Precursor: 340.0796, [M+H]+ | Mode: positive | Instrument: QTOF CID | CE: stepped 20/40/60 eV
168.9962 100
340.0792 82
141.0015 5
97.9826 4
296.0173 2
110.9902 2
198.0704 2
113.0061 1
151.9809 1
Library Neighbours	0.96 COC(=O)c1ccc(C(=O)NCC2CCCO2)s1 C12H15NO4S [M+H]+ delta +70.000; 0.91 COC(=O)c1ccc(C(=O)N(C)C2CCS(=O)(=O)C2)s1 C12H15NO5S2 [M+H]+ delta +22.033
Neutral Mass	339.0711
Candidate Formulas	C9H20F2NO6PS (+1.8 ppm), C14H17N3O3S2 (+3.5 ppm), C11H13N7O4S (-7.8 ppm); 91 CHNOPSFCl formulas within 10 ppm
Formula	C14H17N3O3S2
Fragments	168.9962 C7H5O3S+; 141.0015 C6H5O2S+; 97.9826 C2N3S+
Groups	ester, amide, methoxy, thiophene
Smiles	CCC(CC)c1nnc(NC(=O)c2ccc(C(=O)OC)s2)s1
